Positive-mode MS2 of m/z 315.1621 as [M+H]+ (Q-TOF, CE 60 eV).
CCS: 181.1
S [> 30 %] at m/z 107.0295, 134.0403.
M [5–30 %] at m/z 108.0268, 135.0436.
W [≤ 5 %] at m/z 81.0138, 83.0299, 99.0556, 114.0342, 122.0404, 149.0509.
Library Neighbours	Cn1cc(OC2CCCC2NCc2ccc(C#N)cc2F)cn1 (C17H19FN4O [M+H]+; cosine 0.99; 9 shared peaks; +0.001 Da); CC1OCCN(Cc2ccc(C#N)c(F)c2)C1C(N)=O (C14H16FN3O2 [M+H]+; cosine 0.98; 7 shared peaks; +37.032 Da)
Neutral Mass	314.1543
Candidate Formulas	C17H19FN4O (+1.7 ppm), C16H24ClFN2O (-4.1 ppm), C20H18N4 (+5.3 ppm), C17H22N4S (-5.4 ppm), C12H25F2N2O3P (-7.2 ppm); 35 CHNOPSFCl formulas within 10 ppm
Formula	C17H19FN4O
Fragments	134.0403 C8H5FN+; 122.0404 C7H5FN+; 107.0295 C7H4F+
Rdbe	10
Smiles	Cn1cc(OC2CCCC2NCc2ccc(C#N)c(F)c2)cn1
